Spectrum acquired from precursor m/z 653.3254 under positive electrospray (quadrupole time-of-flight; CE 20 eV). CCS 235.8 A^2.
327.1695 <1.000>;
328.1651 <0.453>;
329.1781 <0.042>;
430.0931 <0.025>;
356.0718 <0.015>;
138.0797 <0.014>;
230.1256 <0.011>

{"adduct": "[2M+H]+", "neutral_mass": "326.1604", "formula": "C15H18N8O", "smiles": "Cc1ccc(NC(=O)CCCn2cncn2)cc1-n1nnnc1C"}
